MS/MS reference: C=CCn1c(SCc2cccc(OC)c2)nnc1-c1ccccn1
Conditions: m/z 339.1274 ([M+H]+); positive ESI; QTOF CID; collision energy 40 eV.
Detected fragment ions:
strong (>30%): 121.066 [C8H9O+]
medium (5-30%): 77.040 [C6H5+] 91.055 [C7H7+]
weak (<5%): 106.042
